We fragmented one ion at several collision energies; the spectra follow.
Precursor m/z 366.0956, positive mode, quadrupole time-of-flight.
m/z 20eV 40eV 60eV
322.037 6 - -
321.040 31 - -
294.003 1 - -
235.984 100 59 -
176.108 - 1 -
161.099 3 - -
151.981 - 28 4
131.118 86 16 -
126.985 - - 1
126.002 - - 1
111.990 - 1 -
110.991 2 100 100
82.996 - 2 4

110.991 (C5H3OS+) becomes the base peak at high energy, while 235.984 (C10H6NO2S2+) holds that role at low energy.
Question: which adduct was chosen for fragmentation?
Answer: [M+H]+
Question: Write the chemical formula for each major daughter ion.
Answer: 321.040 C14H13N2O3S2+, 235.984 C10H6NO2S2+, 151.981 C6H2NO2S+, 131.118 C6H15N2O+, 110.991 C5H3OS+
Question: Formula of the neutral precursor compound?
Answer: C16H19N3O3S2
Question: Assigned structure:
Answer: CCNC(=O)CN(CC)C(=O)c1ccsc1NC(=O)c1cccs1
